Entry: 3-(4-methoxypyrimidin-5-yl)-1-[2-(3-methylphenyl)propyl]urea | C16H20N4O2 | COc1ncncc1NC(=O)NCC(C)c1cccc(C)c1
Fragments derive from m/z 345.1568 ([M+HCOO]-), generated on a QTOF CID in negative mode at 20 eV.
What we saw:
>30%	124.052 299.151
5-30%	109.027 267.124
Collision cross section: 270.3
